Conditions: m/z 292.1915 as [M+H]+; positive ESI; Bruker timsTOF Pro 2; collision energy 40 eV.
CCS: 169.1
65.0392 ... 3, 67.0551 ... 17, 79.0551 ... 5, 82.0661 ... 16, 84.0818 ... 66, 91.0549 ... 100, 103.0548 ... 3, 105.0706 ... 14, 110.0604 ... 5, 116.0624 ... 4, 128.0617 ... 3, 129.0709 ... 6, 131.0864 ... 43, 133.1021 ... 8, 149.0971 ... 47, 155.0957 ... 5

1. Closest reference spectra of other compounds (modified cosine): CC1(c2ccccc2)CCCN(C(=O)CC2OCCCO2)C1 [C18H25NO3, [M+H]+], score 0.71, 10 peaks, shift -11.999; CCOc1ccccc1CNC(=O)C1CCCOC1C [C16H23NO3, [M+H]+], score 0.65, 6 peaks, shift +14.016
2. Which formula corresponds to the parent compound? C17H25NO3
3. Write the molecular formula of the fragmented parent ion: C17H26NO3+
4. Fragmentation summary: 149.0971 C10H13O+, 133.1021 C10H13+, 131.0864 C10H11+, 105.0706 C8H9+, 91.0549 C7H7+, 84.0818 C5H10N+, 82.0661 C5H8N+, 67.0551 C5H7+
5. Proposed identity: 2-hydroxy-N-[(1-methoxycyclobutyl)methyl]-2-methyl-3-phenylbutanamide
6. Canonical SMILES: COC1(CNC(=O)C(C)(O)C(C)c2ccccc2)CCC1
